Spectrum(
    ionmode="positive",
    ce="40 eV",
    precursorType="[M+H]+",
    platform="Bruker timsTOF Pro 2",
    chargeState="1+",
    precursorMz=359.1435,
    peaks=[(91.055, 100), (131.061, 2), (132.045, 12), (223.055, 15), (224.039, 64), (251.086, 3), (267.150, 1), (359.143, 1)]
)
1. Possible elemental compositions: C16H23FN2O4S (-0.1 ppm), C19H22N2O3S (+3.1 ppm), C22H18F4 (+4.9 ppm); 89 CHNOPSFCl formulas within 10 ppm
2. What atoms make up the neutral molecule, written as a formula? C19H22N2O3S
3. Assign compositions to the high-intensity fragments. 224.039 C10H10NO3S+; 132.045 C8H6NO+; 91.055 C7H7+
4. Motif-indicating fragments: 91.055 = benzyl/tropylium
5. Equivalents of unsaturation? 10
6. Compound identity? N-benzyl-4-(1,1-dioxo-1lambda6,2-thiazolidin-2-yl)-N-ethylbenzamide
7. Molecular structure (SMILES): CCN(Cc1ccccc1)C(=O)c1ccc(N2CCCS2(=O)=O)cc1
